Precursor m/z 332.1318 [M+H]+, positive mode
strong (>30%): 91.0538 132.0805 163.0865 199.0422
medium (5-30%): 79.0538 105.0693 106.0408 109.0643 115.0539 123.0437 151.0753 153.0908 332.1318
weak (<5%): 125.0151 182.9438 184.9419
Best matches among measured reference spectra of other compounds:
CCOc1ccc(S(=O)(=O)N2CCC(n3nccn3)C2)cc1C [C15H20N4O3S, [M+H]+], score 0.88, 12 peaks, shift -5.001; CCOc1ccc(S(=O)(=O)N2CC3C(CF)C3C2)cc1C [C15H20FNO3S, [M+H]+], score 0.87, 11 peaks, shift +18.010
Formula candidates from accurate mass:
C9H23FN5O3PS (+0.6 ppm), C18H21NO3S (+0.9 ppm), C10H17N7O6 (+1.5 ppm), C8H19F2N7O3S (+2.1 ppm), C15H19F2NO5 (+4.2 ppm); 28 CHNOPSFCl formulas within 5 ppm
Best-fit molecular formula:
C18H21NO3S
Note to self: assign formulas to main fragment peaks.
199.0422 C9H11O3S+; 132.0805 C9H10N+; 115.0539 C9H7+; 109.0643 C7H9O+; 106.0408 C7H6O+; 105.0693 C8H9+; 91.0538 C7H7+; 79.0538 C6H7+
Can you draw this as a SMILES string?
CCOc1ccc(S(=O)(=O)N2CCc3ccccc3C2)cc1C
Instrument:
Orbitrap ID-X
CE:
merged NCE 20/30/60
